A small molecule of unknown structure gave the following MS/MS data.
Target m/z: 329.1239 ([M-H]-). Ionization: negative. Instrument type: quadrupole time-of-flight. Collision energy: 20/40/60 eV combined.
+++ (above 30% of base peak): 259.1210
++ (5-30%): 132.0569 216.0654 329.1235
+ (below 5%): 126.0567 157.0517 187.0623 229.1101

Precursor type [M-H]-; M(neutral) = 329.1239 + 1.0073 = 330.1312 Da.
59 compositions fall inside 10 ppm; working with C14H17F3N4O2 (+2.5 ppm; RDBE 7).
What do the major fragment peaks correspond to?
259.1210 C13H15N4O2-, loss of CHF3
132.0569 C7H6N3-, loss of C7H10F3NO2
Explained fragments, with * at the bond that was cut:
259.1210 *C(O)C(NC(=O)c1cnc2n[nH]c(C)c2c1)C(C)C
132.0569 *c1cnc2n[nH]c(C)c2c1
This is 3-methyl-N-[(2S,3S)-1,1,1-trifluoro-2-hydroxy-4-methylpentan-3-yl]-2H-pyrazolo[3,4-b]pyridine-5-carboxamide (C14H17F3N4O2): Cc1[nH]nc2ncc(C(=O)NC(C(C)C)C(O)C(F)(F)F)cc12
